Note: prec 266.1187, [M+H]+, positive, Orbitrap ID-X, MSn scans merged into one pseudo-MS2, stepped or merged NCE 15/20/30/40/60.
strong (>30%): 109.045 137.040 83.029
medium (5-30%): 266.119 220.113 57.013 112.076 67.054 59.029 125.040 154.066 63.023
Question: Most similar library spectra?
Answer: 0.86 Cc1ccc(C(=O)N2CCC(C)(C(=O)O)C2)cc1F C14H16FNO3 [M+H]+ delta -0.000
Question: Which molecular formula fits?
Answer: C14H16FNO3
Question: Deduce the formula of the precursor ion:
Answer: C14H17FNO3+
Question: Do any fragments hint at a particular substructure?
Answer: 109.045 = fluorobenzyl
Question: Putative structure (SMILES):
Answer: Cc1ccc(F)cc1C(=O)NC1CCC(C(=O)O)C1
